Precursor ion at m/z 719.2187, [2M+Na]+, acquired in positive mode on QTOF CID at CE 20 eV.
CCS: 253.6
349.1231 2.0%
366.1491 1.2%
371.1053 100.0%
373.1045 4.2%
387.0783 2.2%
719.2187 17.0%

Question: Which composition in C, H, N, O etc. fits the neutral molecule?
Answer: C17H20N2O4S
